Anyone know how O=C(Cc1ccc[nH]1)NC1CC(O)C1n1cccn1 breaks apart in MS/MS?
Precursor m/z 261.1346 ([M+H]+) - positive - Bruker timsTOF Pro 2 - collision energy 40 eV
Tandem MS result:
   ProductMz  intensity %   Annotation
      69.033            3       C4H5O+
      69.044            4      C3H5N2+
      80.050           90       C5H6N+
     108.045          100      C6H6NO+
     154.099            5    C7H12N3O+
